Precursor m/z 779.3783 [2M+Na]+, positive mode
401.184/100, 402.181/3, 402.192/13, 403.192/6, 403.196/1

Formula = C23H26N2O3
Precursor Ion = C46H52N4NaO6+
Fragments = 401.184 C23H26N2NaO3+
Instrument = Bruker timsTOF Pro 2
Collision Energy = 20 eV
Ccs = 279.2
